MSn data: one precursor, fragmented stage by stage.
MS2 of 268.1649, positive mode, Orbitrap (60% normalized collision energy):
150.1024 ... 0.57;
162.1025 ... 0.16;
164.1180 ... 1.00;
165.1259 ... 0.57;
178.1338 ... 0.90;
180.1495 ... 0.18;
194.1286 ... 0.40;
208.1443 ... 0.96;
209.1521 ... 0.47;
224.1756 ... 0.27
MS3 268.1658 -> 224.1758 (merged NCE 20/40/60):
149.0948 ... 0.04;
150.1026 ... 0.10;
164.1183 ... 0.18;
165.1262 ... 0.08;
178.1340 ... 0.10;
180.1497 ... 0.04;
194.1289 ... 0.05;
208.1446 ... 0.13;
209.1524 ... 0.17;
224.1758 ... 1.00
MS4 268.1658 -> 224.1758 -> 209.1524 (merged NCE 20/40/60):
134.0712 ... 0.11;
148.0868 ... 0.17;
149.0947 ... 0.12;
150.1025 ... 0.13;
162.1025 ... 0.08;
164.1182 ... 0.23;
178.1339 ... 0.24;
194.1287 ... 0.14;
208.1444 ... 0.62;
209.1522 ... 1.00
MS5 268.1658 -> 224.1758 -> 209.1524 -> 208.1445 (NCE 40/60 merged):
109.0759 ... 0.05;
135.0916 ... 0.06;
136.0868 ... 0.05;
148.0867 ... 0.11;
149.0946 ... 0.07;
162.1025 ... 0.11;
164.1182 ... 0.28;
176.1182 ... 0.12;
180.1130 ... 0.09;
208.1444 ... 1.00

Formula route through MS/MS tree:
C13H22N3O3+ -(CO2)-> C12H22N3O+ -(CH3)-> C11H19N3O+ -(H)-> C11H18N3O+
What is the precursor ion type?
[M+H]+
Assigned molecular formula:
C13H21N3O3
Give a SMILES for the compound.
CCN(CCO)c1cc(C(C)(C)C)nc(C(=O)O)n1
